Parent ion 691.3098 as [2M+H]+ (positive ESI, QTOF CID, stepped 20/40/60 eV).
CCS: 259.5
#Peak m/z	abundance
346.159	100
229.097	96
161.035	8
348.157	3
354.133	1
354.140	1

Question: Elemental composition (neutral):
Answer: C18H23N3O2S
Question: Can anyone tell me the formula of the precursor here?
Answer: C36H47N6O4S2+
Question: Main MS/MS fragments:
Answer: 229.097 C13H13N2O2+; 161.035 C8H5N2O2+
Question: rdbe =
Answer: 9
Question: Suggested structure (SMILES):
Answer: c12cc(C(=O)N3CCCSCC3)ccc1n(C1CCCC1)c(=O)[nH]2
